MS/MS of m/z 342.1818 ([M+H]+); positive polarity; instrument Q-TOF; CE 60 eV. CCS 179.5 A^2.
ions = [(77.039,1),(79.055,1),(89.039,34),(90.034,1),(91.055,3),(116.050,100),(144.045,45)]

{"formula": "C19H23N3O3", "smiles": "Cc1c(C#N)cccc1C(=O)N1CCC(C2CCC(C(N)=O)O2)CC1"}
